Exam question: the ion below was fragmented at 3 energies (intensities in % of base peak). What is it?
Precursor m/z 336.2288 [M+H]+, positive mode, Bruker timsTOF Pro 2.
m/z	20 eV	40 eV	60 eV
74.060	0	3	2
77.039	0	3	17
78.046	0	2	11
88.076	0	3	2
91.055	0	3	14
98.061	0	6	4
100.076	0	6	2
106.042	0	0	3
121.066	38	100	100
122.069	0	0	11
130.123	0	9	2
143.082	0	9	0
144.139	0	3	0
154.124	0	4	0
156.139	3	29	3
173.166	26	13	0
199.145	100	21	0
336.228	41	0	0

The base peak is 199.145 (C10H19N2O2+) when the collision energy is low and 121.066 (C8H9O+) when it is high.
1. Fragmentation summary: 199.145 C10H19N2O2+; 173.166 C9H21N2O+; 156.139 C9H18NO+; 121.066 C8H9O+; 91.055 C7H7+; 78.046 C6H6+; 77.039 C6H5+
2. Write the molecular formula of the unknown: C18H29N3O3
3. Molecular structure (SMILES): COc1ccc(CNC(=O)NCC2CN(CC(C)C)CCO2)cc1
